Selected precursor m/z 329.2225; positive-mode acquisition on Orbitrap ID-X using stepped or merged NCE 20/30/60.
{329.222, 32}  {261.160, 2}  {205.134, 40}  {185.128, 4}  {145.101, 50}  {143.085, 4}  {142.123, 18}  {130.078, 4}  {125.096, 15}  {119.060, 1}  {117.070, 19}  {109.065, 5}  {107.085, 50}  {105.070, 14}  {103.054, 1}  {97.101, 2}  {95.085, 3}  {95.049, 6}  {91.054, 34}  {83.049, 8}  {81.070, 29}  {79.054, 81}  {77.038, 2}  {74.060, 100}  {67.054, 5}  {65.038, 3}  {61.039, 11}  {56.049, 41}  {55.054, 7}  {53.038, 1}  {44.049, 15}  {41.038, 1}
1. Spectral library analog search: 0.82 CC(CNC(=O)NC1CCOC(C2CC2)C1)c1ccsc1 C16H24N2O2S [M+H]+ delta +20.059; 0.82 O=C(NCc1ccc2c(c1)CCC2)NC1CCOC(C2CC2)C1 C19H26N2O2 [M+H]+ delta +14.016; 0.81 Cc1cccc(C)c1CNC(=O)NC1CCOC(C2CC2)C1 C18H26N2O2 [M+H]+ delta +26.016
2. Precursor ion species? [M+H]+
3. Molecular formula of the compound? C20H28N2O2
4. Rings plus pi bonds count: 8
5. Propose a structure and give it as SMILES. CC1(C)CC(NC(=O)NC2CCOC(C3CC3)C2)c2ccccc21
6. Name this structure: 1-(2-cyclopropyloxan-4-yl)-3-(3,3-dimethyl-2,3-dihydro-1H-inden-1-yl)urea
